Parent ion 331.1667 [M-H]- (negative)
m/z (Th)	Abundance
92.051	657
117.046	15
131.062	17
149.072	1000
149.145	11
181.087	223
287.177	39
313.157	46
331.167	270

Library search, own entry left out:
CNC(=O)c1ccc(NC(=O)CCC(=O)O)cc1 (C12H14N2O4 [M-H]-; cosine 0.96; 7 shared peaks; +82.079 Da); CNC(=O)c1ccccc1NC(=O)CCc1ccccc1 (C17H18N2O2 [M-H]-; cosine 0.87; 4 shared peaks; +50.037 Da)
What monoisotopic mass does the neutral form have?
332.1736
Write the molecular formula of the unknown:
C18H24N2O4
Any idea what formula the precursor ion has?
C18H23N2O4-
Annotated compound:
1-({[4-(methylcarbamoyl)phenyl]carbamoyl}methyl)cycloheptane-1-carboxylic acid
In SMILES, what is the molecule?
CNC(=O)c1ccc(NC(=O)CC2(C(=O)O)CCCCCC2)cc1
Instrument:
Bruker timsTOF Pro 2
CE:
stepped 20/40/60 eV
Collision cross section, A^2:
187.6
